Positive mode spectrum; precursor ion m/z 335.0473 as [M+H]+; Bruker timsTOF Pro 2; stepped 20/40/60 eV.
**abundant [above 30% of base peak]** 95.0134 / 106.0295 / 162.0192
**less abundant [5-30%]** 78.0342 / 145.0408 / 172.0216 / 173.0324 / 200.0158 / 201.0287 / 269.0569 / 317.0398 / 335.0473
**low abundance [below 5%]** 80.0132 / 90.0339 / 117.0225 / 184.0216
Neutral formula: C15H8F2N2O5. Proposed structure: O=C(Nc1ccc2c(c1)OC(F)(F)O2)c1cc(-c2ccco2)on1.
